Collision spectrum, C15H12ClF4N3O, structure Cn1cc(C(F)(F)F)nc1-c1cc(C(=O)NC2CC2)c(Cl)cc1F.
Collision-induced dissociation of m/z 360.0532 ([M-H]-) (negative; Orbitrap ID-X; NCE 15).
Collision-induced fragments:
1) 257.008 : 0.10
2) 275.019 : 0.28
3) 277.015 : 1.00 (C11H6ClF4N2-)
4) 360.052 : 0.15 (C15H11ClF4N3O-)
